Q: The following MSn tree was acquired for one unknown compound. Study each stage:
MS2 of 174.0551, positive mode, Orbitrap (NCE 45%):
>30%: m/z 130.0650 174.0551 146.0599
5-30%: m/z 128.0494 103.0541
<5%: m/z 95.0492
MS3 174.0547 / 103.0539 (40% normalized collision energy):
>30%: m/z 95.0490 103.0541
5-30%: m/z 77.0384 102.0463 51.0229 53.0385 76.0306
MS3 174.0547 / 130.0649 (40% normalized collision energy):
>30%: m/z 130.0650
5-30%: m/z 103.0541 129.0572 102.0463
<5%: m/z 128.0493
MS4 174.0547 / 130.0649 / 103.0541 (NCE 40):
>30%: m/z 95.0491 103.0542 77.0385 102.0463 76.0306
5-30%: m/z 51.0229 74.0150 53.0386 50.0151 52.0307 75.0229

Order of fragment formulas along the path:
C10H8NO2+, minus CO2 gives C9H8N+, minus CHN gives C8H7+
adduct	[M+H]+
formula	C10H7NO2
name	Quinoline-5-carboxylic acid
smiles	O=C(O)c1cccc2ncccc12
